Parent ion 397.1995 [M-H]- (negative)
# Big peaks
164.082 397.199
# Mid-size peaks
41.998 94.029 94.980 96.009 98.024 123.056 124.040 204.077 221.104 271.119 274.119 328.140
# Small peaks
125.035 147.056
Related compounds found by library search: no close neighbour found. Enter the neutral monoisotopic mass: 398.2066. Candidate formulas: C20H26N6O3 (+0.3 ppm), C12H27F5N6O3 (+0.7 ppm), C13H32ClN8O2P (-1.7 ppm), C15H27ClN10O (+2.5 ppm), C18H31N4O4P (-3.8 ppm); 39 CHNOPSFCl formulas within 5 ppm. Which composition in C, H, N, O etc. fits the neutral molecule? C20H26N6O3. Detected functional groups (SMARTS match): amide; lactam; pyridine; morpholine; imidazole. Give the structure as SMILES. CN1C(=O)CC(C(=O)NCc2cccnc2N2CCOCC2)C1c1nccn1C. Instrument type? Orbitrap ID-X. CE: stepped or merged NCE 20/45/60.
